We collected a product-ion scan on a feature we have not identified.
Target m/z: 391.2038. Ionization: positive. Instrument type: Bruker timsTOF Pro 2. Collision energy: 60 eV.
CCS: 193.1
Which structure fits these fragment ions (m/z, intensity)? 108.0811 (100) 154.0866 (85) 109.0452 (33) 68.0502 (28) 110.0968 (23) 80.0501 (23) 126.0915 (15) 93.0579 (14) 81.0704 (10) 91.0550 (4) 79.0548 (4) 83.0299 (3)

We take [M+H]+, so the intact neutral weighs 391.2038 - 1.0073 = 390.1965 Da.
Mass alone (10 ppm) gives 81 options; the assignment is C21H27FN2O4, error +2.7 ppm, RDBE 9.
Given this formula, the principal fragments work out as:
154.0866 C8H12NO2+, loss of C13H16FNO2
126.0915 C7H12NO+, loss of C14H16FNO3
110.0968 C7H12N+, loss of C14H16FNO4
109.0452 C7H6F+, loss of C14H22N2O4; fluorobenzyl
108.0811 C7H10N+, loss of C14H18FNO4
81.0704 C6H9+, loss of C15H19FN2O4
68.0502 C4H6N+, loss of C17H22FNO4
The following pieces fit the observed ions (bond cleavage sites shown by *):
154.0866 *C1CCC(C(=O)O)N1C1CC1
110.0968 *C1CCC(*)N1C1CC1
109.0452 *Cc1ccc(F)cc1
108.0811 *C1CCC(*)N1C1CC1
These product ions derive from C1CC(C(=O)N2CCC(OCc3ccc(F)cc3)CC2)N(C2CC2)C1C(=O)O, molecular formula C21H27FN2O4.
